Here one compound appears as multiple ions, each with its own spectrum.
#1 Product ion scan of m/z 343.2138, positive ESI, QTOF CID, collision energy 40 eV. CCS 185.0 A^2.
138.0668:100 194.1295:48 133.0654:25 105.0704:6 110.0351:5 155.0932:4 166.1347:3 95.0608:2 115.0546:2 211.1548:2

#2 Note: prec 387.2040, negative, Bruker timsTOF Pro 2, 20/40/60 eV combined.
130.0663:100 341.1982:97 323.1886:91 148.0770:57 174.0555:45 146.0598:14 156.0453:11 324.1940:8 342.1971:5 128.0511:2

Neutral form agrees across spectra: 342.2065 from 343.2138 as [M+H]+; 342.2058 from 387.2040 as [M+HCOO]-.
1. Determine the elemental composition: C19H26N4O2
2. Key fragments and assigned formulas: from the [M+H]+ precursor, 194.1295 C10H16N3O+; 155.0932 C6H11N4O+; 138.0668 C6H8N3O+; 133.0654 C9H9O+; 105.0704 C8H9+
3. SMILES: CCc1c(NC(=O)NC2c3ccccc3CC2O)cnn1CC(C)C
